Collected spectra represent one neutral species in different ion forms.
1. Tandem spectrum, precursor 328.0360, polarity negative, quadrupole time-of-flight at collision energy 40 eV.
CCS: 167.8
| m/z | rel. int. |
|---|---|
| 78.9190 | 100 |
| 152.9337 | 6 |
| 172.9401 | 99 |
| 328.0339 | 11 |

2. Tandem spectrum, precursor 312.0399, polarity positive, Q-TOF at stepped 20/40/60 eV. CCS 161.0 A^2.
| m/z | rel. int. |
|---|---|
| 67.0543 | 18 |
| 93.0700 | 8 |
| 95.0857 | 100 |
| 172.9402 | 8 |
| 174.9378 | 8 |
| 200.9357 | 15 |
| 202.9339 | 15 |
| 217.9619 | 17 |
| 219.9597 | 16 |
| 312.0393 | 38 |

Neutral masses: 329.0433 from 328.0360 as [M-H]-; 329.0432 from 312.0399 as [M+H-H2O]+.
Q: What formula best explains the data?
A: C14H17BrFNO2
Q: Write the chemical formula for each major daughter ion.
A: from the [M-H]- precursor, 172.9401 C6H3BrF-, 152.9337 C6H2Br-, 78.9190 Br-
Q: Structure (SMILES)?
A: CC1(O)CCC(NC(=O)c2ccc(Br)c(F)c2)CC1
